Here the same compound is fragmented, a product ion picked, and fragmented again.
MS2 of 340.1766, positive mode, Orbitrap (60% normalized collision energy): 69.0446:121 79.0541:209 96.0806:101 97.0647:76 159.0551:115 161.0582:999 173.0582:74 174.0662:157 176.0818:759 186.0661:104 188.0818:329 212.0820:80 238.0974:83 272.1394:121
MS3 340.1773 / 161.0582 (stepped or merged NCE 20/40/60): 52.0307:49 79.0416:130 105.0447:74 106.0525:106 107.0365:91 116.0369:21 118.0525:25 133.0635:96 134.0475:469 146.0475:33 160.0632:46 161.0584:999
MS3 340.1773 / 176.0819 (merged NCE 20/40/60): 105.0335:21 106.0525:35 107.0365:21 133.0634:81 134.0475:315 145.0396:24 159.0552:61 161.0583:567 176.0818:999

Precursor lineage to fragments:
C18H22N5O2+, minus C10H15N2O gives C8H7N3O+
C18H22N5O2+, minus C9H12N2O gives C9H10N3O+
In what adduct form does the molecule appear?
[M+H]+
What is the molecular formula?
C18H21N5O2
Q: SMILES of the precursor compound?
COc1cccc2c(NC3CC(Cn4ccnc4)CC3O)ncnc12
